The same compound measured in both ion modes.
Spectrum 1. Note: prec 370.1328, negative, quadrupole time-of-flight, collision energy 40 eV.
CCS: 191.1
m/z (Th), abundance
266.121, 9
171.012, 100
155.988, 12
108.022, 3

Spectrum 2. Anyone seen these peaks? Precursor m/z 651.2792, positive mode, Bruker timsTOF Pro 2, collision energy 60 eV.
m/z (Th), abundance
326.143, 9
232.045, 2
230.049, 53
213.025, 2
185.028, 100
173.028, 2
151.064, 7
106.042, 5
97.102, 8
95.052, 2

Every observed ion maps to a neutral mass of 325.1346 from 370.1328 as [M+HCOO]-; 325.1360 from 651.2792 as [2M+H]+.
Top-ranked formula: C16H23NO4S
Main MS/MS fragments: from the [M+HCOO]- precursor, 266.121 C14H20NO2S-, 171.012 C7H7O3S-, 155.988 C6H4O3S-, 108.022 C6H4O2-
Deduced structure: CS(=O)(=O)c1ccc(OCC(=O)NC2CCCCCC2)cc1
